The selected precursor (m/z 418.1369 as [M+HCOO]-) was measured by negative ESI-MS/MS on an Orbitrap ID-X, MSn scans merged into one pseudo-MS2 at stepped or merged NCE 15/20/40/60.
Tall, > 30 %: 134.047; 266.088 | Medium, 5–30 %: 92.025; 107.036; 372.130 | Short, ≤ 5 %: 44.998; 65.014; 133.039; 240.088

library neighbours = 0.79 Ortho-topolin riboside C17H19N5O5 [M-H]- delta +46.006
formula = C17H19N5O5
precursor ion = C18H20N5O7-
fragments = 372.130 C17H18N5O5-, 266.088 C10H12N5O4-, 134.047 C5H4N5-
neutral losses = CH2O2 (formic acid from the adduct) to 372.130
diagnostic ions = 134.047 = deprotonated adenine
smiles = OCC1OC(n2cnc3c(NCc4ccc(O)cc4)ncnc32)C(O)C1O
name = N6-(4-Hydroxybenzyl)-adenosine
reported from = Solanum lycopersicum, Gastrodia elata
